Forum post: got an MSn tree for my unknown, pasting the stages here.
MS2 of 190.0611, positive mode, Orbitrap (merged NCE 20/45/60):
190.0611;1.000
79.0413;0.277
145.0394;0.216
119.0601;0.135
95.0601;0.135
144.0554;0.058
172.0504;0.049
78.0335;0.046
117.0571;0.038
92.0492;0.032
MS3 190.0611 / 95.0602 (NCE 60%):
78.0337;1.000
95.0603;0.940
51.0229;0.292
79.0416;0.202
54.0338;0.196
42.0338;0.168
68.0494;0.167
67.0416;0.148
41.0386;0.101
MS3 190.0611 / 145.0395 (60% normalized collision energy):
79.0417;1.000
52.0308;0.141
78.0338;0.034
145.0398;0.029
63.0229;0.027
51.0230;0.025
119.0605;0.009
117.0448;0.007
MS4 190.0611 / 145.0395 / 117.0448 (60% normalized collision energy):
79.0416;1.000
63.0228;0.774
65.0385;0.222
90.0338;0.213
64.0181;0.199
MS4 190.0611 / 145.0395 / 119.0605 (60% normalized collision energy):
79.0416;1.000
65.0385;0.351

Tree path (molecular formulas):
C9H8N3O2+, minus CH3NO gives C8H5N2O+, minus CO gives C7H5N2+
Give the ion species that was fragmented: [M+H]+
What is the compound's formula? C9H7N3O2
2D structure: O=C(O)c1cnn(-c2ccncc2)c1
